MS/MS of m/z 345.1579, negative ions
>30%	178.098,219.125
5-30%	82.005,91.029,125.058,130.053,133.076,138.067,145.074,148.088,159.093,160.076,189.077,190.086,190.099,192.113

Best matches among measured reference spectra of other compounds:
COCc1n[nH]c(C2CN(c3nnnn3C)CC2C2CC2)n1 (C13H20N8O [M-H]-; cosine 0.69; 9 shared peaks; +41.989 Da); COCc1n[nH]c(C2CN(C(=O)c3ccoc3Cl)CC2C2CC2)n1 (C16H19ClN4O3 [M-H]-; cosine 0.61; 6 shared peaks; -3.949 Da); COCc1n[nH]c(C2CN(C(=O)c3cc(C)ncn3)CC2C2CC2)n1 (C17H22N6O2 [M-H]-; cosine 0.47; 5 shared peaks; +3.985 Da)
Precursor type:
[M-H]-
Formulas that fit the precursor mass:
C17H28ClFN2S (+1.7 ppm), C17H22N4O4 (+3.1 ppm), C17H25ClF2N2O (+8.2 ppm), C11H27FN4O5S (-9.9 ppm); 54 CHNOPSFCl formulas within 10 ppm
Which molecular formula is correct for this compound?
C17H22N4O4
Ion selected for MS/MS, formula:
C17H21N4O4-
Major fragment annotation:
219.125 C11H15N4O-; 190.086 C11H12NO2-; 189.077 C9H9N4O-; 178.098 C9H12N3O-; 133.076 C8H9N2-
RDBE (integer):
9
Tentative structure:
COCc1n[nH]c(C2CN(C(=O)c3ccc(OC)o3)CC2C2CC2)n1
Substance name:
5-[(3R,4R)-4-cyclopropyl-1-(5-methoxyfuran-2-carbonyl)pyrrolidin-3-yl]-3-(methoxymethyl)-1H-1,2,4-triazole
MS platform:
Bruker timsTOF Pro 2
Which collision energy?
60 eV
Collision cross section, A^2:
206.8
